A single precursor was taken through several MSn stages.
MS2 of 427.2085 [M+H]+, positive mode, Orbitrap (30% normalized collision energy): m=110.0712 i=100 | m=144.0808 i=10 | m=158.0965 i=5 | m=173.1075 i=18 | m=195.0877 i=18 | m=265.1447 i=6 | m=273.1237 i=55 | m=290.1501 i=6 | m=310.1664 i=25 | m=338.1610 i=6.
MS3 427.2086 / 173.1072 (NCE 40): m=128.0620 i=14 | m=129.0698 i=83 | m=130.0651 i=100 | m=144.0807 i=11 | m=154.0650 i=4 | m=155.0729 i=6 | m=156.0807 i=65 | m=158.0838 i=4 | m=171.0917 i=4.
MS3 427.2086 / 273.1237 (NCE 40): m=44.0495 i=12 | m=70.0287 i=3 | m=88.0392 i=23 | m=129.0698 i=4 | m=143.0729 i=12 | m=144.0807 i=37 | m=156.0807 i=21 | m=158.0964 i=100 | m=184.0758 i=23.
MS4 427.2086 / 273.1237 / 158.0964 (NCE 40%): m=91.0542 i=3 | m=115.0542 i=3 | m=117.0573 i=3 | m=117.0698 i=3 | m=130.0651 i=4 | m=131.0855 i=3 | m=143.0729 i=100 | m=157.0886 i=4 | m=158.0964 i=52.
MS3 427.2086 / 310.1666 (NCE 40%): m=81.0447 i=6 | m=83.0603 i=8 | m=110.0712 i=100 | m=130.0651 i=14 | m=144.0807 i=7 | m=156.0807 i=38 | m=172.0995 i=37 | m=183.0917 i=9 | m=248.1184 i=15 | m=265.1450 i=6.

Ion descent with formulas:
C21H27N6O4+, minus C10H14N4O4 gives C11H13N2+
C21H27N6O4+, minus C6H10N4O gives C15H17N2O3+, minus C4H5NO3 gives C11H12N+
C21H27N6O4+, minus C4H7NO3 gives C17H20N5O+
1. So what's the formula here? C21H26N6O4
2. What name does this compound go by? His-[D-2-ME-Trp]-Ala
3. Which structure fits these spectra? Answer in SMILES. Cc1[nH]c2ccccc2c1CC(NC(=O)C(N)Cc1cnc[nH]1)C(=O)NC(C)C(=O)O
